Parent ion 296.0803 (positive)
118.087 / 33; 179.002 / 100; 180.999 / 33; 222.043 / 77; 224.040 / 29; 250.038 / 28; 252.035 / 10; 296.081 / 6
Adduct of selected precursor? [M+H]+. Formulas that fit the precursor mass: C7H17F3N3O2PS (-0.3 ppm), C8H11F2N5O5 (+0.7 ppm), C13H14ClN3O3 (+2.2 ppm), C11H19ClNO4P (-3.4 ppm), C12H19Cl2NO3 (-4.0 ppm); 43 CHNOPSFCl formulas within 10 ppm. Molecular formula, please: C13H14ClN3O3. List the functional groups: ester; amide; benzene ring; pyrazole; aryl chloride. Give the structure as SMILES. CCOC(=O)CN(C)C(=O)c1n[nH]c2ccc(Cl)cc12. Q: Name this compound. ethyl 2-[1-(5-chloro-1H-indazol-3-yl)-N-methylformamido]acetate. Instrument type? Bruker timsTOF Pro 2. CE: 20 eV. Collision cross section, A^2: 165.6.
